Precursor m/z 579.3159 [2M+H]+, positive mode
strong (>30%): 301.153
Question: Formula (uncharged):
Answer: C14H19N5O2
Question: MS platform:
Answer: Bruker timsTOF Pro 2
Question: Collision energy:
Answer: 20 eV
Question: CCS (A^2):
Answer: 248.7
